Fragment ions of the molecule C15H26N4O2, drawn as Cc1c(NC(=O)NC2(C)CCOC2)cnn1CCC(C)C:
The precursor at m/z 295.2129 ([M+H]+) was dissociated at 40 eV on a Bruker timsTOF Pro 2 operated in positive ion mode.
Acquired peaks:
(71.0867 28) | (81.0455 53) | (85.0659 36) | (95.0609 22) | (98.0718 44) | (110.0719 29) | (124.0511 999) | (166.1343 24) | (168.1502 43) | (194.1295 958)
CCS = 176.8
